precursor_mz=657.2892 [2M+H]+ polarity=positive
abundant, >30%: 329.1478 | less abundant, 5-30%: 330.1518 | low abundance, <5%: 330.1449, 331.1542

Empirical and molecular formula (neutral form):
C16H19F3N2O2
Double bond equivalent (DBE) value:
7
Instrument:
Bruker timsTOF Pro 2
CE:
20 eV
Collision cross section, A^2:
236.6
